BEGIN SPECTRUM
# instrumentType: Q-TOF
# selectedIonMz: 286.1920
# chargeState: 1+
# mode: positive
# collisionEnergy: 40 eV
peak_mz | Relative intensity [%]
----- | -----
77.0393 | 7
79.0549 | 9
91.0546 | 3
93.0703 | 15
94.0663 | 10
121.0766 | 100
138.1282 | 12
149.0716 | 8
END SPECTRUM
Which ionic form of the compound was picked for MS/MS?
[M+H]+
What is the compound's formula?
C17H23N3O
Annotation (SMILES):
O=C(NCC1CC2C=CC1CC2)C1CCc2cn[nH]c2C1
